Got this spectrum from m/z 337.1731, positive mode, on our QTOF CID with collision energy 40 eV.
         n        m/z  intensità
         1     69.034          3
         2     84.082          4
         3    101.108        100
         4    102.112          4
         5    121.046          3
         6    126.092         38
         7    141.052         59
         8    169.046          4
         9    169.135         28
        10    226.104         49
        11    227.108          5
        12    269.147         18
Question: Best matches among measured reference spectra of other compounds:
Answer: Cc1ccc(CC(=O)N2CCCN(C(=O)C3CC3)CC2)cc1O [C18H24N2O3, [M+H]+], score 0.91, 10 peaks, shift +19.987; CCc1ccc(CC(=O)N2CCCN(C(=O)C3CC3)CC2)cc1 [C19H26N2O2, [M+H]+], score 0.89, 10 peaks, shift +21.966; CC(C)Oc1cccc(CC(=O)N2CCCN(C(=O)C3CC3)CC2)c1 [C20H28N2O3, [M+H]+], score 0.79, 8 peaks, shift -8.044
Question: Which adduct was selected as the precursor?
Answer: [M+H]+
Question: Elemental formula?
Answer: C18H22F2N2O2
Question: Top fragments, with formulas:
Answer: 226.104 C12H14F2NO+; 169.135 C9H17N2O+; 141.052 C8H7F2+; 126.092 C7H12NO+; 101.108 C5H13N2+
Question: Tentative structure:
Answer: O=C(CCc1cccc(F)c1F)N1CCCN(C(=O)C2CC2)CC1
